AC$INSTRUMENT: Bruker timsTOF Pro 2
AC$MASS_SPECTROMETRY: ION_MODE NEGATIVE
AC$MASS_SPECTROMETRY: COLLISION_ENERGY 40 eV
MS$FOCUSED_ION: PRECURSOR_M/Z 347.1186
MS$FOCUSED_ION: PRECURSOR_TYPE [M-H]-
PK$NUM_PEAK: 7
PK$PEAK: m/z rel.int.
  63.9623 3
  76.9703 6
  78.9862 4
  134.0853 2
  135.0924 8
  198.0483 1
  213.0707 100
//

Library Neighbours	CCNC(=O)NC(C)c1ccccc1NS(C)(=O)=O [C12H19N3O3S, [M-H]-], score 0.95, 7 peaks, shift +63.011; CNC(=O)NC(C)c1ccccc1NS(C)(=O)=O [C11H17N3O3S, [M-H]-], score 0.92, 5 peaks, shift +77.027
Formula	C16H20N4O3S
Precursor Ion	C16H19N4O3S-
Smiles	CC(NC(=O)NCc1cccnc1)c1ccccc1NS(C)(=O)=O
